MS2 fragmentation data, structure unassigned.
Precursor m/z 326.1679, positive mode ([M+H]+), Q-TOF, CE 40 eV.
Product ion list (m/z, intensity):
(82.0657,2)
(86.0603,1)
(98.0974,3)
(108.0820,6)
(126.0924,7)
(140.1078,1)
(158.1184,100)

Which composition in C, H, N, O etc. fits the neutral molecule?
C16H21F2N3O2
Top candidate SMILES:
C1C(O)CN(C(C)c2nc3ccccc3n2C(F)F)C1COC
Compound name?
rac-(3R,5R)-1-{1-[1-(difluoromethyl)-1H-1,3-benzodiazol-2-yl]ethyl}-5-(methoxymethyl)pyrrolidin-3-ol
